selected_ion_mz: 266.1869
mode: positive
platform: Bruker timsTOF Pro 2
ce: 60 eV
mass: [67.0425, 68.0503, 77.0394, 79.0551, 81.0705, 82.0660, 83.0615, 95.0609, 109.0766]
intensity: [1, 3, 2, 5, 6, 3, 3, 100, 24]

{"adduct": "[M+H]+", "fragments": "109.0766 C6H9N2+, 95.0609 C5H7N2+, 81.0705 C6H9+", "formula": "C14H23N3O2", "rdbe": "5", "groups": "amide; alcohol; pyrazole", "smiles": "CN(C(=O)CCc1ccn(C)n1)C1CCC(O)CC1", "name": "N-methyl-3-(1-methyl-1H-pyrazol-3-yl)-N-[(1r,4r)-4-hydroxycyclohexyl]propanamide"}
